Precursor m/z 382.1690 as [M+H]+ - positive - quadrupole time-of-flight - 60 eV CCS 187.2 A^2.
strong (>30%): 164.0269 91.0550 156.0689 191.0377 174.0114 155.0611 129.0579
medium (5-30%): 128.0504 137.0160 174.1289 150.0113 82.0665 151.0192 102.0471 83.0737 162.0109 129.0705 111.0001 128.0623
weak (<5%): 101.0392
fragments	191.0377 C10H8ClN2+, 174.1289 C12H16N+, 174.0114 C10H5ClN+, 156.0689 C10H8N2+, 155.0611 C10H7N2+, 129.0579 C9H7N+, 128.0504 C9H6N+, 91.0550 C7H7+
formula	C22H24ClN3O
rdbe	12
smiles	c1cc(Cl)cc(-c2n[nH]cc2CN2CCCC(CO)(c3ccccc3)C2)c1
